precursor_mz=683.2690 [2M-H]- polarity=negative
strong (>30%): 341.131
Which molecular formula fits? C19H19FN2O3. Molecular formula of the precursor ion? C38H37F2N4O6-. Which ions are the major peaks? 341.131 C19H18FN2O3-. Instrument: Bruker timsTOF Pro 2. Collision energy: 20 eV. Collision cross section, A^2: 258.9.
